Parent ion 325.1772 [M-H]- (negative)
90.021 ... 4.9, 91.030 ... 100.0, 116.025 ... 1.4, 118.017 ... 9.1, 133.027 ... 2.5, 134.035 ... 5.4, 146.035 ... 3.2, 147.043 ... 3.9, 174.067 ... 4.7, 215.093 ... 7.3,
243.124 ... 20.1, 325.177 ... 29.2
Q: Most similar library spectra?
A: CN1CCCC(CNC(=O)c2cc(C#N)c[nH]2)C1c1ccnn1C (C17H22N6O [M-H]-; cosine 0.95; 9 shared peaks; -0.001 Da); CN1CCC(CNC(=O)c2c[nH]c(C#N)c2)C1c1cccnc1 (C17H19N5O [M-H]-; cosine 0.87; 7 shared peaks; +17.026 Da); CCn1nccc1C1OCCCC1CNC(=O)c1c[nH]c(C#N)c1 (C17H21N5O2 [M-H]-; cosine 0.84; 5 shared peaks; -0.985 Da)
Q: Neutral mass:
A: 326.1855
Q: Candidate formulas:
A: C17H22N6O (-3.2 ppm), C15H31ClO5 (-4.7 ppm), C15H29F2O3P (+6.9 ppm), C16H26F4O2 (-7.4 ppm), C15H27N4O2P (-8.2 ppm); 32 CHNOPSFCl formulas within 10 ppm
Q: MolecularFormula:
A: C17H22N6O
Q: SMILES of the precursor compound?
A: C(=O)(NCC1CCCN(C)C1c1ccnn1C)c1c[nH]c(C#N)c1
Q: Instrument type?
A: Bruker timsTOF Pro 2
Q: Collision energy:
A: 40 eV
Q: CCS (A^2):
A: 198.8
